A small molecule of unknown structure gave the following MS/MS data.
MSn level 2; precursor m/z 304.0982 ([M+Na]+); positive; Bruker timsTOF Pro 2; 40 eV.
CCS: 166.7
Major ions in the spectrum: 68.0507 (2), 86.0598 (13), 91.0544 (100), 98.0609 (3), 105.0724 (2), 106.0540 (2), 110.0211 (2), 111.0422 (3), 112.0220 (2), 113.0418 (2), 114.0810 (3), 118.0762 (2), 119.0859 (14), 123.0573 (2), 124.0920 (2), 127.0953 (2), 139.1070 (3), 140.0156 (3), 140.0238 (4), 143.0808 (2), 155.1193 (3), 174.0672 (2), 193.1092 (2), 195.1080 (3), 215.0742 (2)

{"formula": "C14H19NO3S", "smiles": "COC(=O)C(C)(C)NC(=O)CSc1ccc(C)cc1"}
